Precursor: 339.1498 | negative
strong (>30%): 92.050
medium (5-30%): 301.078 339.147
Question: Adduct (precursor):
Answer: [M-H]-
Question: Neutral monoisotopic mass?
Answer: 340.1569
Question: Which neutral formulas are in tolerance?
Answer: C15H30ClO4P (+0.2 ppm), C15H24N4O3S (+0.5 ppm), C15H21F5N2O (-1.0 ppm), C12H25FN4O4S (-2.9 ppm), C10H19F3N8O2 (-3.6 ppm); 23 CHNOPSFCl formulas within 5 ppm
Question: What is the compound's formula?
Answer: C15H24N4O3S
Question: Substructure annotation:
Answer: sulfonamide, urea, benzene ring, piperidine
Question: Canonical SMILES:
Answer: CN(C)S(=O)(=O)N1CCC(CNC(=O)Nc2ccccc2)CC1
Question: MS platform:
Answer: Orbitrap ID-X
Question: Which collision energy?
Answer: NCE 20%
